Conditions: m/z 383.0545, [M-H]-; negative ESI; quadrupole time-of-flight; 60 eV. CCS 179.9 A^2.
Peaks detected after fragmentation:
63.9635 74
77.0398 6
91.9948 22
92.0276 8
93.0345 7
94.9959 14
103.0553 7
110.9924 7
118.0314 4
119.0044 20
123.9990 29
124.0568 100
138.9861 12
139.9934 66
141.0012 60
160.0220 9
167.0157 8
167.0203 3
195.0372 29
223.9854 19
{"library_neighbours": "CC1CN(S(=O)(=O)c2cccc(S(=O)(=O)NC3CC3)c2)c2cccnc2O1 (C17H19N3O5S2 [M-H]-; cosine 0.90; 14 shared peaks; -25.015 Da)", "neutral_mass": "384.0614", "candidate_formulas": "C16H17FN2O4S2 (+1.0 ppm), C15H19ClF2O5S (+2.1 ppm), C15H16N2O8S (-2.5 ppm), C21H17ClO3S (+8.0 ppm); 205 CHNOPSFCl formulas within 10 ppm", "formula": "C16H17FN2O4S2", "rdbe": "9", "groups": "aniline nitrogen, sulfonamide, benzene ring, aryl fluoride", "smiles": "CN(c1ccccc1F)S(=O)(=O)c1cccc(S(=O)(=O)NC2CC2)c1", "name": "N3-cyclopropyl-N1-(2-fluorophenyl)-N1-methylbenzene-1,3-disulfonamide"}
